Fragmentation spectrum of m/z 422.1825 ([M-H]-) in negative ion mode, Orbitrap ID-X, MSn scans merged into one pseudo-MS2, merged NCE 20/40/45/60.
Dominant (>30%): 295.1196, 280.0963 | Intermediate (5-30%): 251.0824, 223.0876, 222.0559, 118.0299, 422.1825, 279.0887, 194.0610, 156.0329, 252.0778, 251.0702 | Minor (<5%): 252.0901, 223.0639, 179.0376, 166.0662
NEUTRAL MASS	423.1907
FORMULA	C22H25N5O4
FRAGMENTS	295.1196 C16H15N4O2-, 279.0887 C15H11N4O2-, 252.0778 C14H10N3O2-, 251.0824 C15H11N2O2-, 156.0329 C9H4N2O-
SMILES	COc1ccc(-c2cc3nc4c(c(=O)n3[nH]2)CCN(C(=O)NCC2CCCO2)C4)cc1
